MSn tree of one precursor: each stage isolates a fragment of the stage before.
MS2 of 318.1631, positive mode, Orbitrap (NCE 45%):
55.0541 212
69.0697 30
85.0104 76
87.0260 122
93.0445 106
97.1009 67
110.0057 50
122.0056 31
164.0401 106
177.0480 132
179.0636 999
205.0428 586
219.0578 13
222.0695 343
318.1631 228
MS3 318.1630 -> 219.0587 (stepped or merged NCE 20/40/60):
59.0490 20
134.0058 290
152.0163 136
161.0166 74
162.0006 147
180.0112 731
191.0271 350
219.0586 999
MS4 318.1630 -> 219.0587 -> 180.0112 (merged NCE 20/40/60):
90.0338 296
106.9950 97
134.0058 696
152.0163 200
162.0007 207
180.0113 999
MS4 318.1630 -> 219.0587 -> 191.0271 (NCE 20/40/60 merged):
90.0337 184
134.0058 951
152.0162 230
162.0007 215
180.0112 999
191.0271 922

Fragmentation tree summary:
C17H24N3OS+ -(C6H13N)-> C11H11N2OS+ -(C2H4)-> C9H7N2OS+
{"adduct": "[M+H]+", "formula": "C17H23N3OS", "smiles": "CCc1nc(-n2cccc2)sc1C(=O)NC1CCC(C)CC1", "name": "4-ETHYL-N-(4-METHYLCYCLOHEXYL)-2-(1H-PYRROL-1-YL)-1,3-THIAZOLE-5-CARBOXAMIDE"}
